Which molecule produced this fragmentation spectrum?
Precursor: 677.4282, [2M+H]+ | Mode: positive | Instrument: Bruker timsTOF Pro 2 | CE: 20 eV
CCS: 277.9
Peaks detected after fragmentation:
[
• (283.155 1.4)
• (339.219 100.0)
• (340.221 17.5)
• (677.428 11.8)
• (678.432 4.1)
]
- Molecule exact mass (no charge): 338.2107
- Fragment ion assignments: 339.219 C20H27N4O+
- State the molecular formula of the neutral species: C20H26N4O
- Any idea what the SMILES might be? O=C(Nc1ccc2c(c1)CNCC2)c1cc(C2CC2)n(C(C)(C)C)n1
